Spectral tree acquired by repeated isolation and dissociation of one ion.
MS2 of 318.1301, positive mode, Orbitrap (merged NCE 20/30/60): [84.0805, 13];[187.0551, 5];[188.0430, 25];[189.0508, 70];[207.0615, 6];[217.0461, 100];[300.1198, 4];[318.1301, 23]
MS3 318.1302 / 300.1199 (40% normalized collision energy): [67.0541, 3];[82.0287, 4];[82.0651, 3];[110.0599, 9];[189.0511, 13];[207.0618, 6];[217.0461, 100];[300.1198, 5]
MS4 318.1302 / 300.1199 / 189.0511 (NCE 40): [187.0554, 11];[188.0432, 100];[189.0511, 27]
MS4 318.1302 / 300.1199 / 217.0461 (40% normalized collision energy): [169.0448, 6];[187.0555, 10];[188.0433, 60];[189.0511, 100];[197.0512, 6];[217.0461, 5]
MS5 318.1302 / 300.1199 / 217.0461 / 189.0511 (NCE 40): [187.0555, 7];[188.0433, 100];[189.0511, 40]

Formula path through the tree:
C18H18F2NO2+, minus H2O gives C18H16F2NO+, minus C6H9NO gives C12H7F2+
C18H18F2NO2+, minus H2O gives C18H16F2NO+, minus C5H9N gives C13H7F2O+, minus CO gives C12H7F2+
1. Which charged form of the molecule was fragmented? [M+H]+
2. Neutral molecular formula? C18H17F2NO2
3. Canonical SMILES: O=C(c1cccc(-c2c(F)cccc2F)c1)N1CCCC(O)C1
